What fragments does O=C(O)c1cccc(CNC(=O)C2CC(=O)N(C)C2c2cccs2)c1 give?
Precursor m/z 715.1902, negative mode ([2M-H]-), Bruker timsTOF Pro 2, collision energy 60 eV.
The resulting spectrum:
123.027 | 3 "C7H7S-" / 146.060 | 19 "C9H8NO-" / 180.049 | 100 "C9H10NOS-" / 188.072 | 15 "C11H10NO2-" / 222.047 | 6 "C10H10N2O2S-" / 279.115 | 6 / 313.102 | 30 "C17H17N2O2S-"
Collision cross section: 255.5
